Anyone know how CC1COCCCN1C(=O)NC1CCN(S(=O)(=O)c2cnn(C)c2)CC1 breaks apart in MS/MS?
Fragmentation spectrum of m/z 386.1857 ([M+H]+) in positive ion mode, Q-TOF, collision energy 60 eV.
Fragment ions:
70.066;6%(C4H8N+) 72.082;6%(C4H10N+) 84.045;50%(C4H6NO+) 86.061;7%(C4H8NO+) 88.076;23%(C4H10NO+) 97.040;6%(C4H5N2O+) 98.097;26%(C6H12N+) 116.107;100%(C6H14NO+) 145.007;37%(C4H5N2O2S+)
